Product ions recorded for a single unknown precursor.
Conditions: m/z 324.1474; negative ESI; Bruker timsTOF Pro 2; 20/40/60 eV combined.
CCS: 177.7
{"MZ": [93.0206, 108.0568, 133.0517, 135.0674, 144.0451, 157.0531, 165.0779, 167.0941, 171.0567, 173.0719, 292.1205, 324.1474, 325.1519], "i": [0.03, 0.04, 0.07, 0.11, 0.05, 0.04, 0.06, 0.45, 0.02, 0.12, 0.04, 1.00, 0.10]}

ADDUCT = [M-H]-
NEUTRAL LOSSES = CH4O (methanol) to 292.1205
FORMULA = C17H19N5O2
SMILES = N1(Cc2cc3ccccc3[nH]c2=O)CC(OC)CC1c1ncn[nH]1
